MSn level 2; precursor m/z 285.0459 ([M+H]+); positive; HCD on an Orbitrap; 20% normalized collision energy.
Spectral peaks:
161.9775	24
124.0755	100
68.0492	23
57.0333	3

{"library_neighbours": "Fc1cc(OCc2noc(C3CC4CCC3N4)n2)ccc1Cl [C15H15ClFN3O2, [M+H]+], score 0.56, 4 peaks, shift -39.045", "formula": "C12H13ClN2O2S", "smiles": "c1ccnc([S+]([O-])Cc2c(C)noc2CC)c1Cl"}
